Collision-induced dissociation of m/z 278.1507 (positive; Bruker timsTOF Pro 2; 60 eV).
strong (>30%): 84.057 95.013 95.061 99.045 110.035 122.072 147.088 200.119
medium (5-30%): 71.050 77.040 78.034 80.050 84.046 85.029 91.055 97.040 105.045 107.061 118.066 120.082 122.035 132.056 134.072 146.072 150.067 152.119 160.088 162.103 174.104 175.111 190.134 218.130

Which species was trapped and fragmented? [M+H]+
Exact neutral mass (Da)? 277.1426
Formula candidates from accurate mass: C14H19N3O3 (+2.8 ppm), C12H21F2N3S (+3.6 ppm), C13H24ClNO3 (-3.8 ppm); 12 CHNOPSFCl formulas within 10 ppm
Suggest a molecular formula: C14H19N3O3
Structural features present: ester, amide, methoxy, pyrazole
Compound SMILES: COC(=O)C1CC1C(=O)Nc1cc(C2CCCC2)[nH]n1
Name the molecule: methyl 2-[(5-cyclopentyl-1H-pyrazol-3-yl)carbamoyl]cyclopropane-1-carboxylate
